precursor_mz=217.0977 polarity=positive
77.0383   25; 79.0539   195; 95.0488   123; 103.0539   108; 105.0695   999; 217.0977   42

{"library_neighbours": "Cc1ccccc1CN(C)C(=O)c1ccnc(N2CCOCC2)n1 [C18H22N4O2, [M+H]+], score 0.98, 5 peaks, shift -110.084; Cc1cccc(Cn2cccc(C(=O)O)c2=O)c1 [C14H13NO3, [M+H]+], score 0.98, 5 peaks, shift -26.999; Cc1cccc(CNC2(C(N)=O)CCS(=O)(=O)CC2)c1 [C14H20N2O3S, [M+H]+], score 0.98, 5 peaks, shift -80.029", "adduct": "[M+H]+", "formula": "C12H12N2O2", "fragments": "105.0695 C8H9+, 103.0539 C8H7+, 79.0539 C6H7+", "smiles": "Cc1cccc(Cn2cc(C(=O)O)cn2)c1", "instrument": "Orbitrap ID-X", "collision_energy": "NCE 15/20/60 merged"}
